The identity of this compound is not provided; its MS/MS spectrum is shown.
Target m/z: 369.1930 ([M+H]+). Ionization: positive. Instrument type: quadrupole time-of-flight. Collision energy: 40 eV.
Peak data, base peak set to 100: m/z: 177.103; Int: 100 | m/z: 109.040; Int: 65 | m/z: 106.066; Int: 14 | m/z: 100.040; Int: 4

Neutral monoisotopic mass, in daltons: 368.1848. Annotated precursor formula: C20H25N4O3+. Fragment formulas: 177.103 C10H13N2O+, 109.040 C5H5N2O+, 106.066 C7H8N+, 100.040 C4H6NO2+. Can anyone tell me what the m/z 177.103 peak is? C10H13N2O+. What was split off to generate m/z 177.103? C10H12N2O2. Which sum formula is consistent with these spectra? C20H24N4O3. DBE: 11. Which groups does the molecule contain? amide; carbamate; benzene ring; pyrazole. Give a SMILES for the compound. c1(NC(=O)c2cnn(C3CCCC3)c2C)ccc(CN2CCOC2=O)cc1. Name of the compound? 1-cyclopentyl-5-methyl-N-{4-[(2-oxo-1,3-oxazolidin-3-yl)methyl]phenyl}-1H-pyrazole-4-carboxamide.
